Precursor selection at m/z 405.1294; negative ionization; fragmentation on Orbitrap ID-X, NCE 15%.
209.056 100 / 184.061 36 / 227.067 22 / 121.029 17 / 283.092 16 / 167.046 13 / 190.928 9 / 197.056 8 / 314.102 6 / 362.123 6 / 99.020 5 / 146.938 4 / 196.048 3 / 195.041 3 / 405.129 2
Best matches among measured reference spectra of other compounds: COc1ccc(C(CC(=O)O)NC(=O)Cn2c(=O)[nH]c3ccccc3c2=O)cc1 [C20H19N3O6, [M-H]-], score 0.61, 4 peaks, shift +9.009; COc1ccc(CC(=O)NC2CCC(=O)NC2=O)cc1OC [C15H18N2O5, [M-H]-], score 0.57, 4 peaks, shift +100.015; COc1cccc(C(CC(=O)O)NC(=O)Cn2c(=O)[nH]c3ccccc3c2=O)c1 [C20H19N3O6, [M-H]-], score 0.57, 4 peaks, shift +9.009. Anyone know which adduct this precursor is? [M-H]-. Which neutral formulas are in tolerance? C20H20F6O2 (-0.2 ppm), C19H22N2O8 (-2.3 ppm), C16H22F3N4O3P (-3.7 ppm), C13H26ClF2N4O4P (+4.6 ppm); 85 CHNOPSFCl formulas within 5 ppm. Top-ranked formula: C19H22N2O8. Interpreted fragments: 227.067 C9H11N2O5-, 209.056 C9H9N2O4-, 184.061 C8H10NO4-. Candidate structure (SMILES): C=C1CCOC2(C(O)C(C)(O)COC(=O)c3ccccc3)NC(=O)C1(O)NC2=O. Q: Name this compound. Bicyclomycin benzoate.
